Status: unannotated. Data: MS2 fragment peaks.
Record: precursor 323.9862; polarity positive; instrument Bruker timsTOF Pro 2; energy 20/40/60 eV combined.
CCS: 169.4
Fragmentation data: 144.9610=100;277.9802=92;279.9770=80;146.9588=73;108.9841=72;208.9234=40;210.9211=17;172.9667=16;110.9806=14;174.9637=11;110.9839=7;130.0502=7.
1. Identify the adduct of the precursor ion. [M+H]+
2. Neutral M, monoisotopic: 322.9786
3. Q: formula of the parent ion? C11H12Cl2NO4S+
4. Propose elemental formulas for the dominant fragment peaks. 277.9802 C10H10Cl2NO2S+, 144.9610 C6H3Cl2+, 108.9841 C6H2Cl+
5. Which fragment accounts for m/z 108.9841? C6H2Cl+
6. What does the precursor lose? CH2O2 (formic acid (or H2O + CO)) to 277.9802
7. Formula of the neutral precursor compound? C11H11Cl2NO4S
8. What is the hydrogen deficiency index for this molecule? 6
9. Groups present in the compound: carboxylic acid; sulfonamide; benzene ring; aryl chloride
10. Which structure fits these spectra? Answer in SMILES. C=CCN(CC(=O)O)S(=O)(=O)c1cccc(Cl)c1Cl
